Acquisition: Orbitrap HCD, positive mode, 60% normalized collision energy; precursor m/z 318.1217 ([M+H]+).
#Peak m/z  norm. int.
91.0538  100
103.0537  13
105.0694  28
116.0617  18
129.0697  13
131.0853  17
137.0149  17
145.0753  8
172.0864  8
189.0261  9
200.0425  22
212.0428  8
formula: C17H14F3N3
fragments: 200.0425 C8H5F3N3+, 131.0853 C10H11+, 105.0694 C8H9+, 103.0537 C8H7+, 91.0538 C7H7+
